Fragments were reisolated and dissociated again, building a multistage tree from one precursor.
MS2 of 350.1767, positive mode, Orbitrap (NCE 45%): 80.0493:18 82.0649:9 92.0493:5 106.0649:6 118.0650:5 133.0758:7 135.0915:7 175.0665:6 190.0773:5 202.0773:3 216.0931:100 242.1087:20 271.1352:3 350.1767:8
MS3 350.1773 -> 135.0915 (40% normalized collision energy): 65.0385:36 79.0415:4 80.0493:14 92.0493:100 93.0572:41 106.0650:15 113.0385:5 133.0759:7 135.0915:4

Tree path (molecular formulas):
C20H21FN5+ -(C12H10FN3)-> C8H11N2+
adduct	[M+H]+
formula	C20H20FN5
smiles	Fc1c(-c2ccccc2)ncnc1N1CCN(Cc2ccncc2)CC1
